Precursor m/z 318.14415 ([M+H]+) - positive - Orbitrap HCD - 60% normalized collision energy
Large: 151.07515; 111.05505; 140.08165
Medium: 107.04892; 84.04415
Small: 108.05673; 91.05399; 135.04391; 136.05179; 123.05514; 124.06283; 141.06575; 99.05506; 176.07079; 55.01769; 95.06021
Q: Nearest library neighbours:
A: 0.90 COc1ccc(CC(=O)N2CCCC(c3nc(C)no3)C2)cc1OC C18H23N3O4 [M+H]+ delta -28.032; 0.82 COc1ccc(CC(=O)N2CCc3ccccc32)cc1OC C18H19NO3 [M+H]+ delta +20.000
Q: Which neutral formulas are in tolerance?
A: C17H20FN3S (+2.1 ppm), C16H19N3O4 (-2.2 ppm), C9H19N9O2S (-4.3 ppm), C9H25ClN5O3P (-4.7 ppm); 18 CHNOPSFCl formulas within 5 ppm
Q: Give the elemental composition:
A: C16H19N3O4
Q: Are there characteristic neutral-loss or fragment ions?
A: 107.04892 = hydroxybenzyl; 91.05399 = benzyl/tropylium
Q: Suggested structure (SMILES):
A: COc1ccc(CC(=O)NCc2nc(=O)cc(C)[nH]2)cc1OC
